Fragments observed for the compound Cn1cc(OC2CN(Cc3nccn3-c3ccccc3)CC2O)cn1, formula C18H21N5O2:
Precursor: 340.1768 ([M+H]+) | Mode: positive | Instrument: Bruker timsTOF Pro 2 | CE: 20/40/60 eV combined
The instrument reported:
faint (below 5%): 98.061 [C5H8NO+], 103.055, 116.050, 145.077 [C9H9N2+]
moderate (5-30%): 82.066 [C5H8N+], 130.066, 156.069 [C10H8N2+]
intense (above 30% of base peak): 157.077 [C10H9N2+], 196.109 [C9H14N3O2+], 340.177 [C18H22N5O2+]
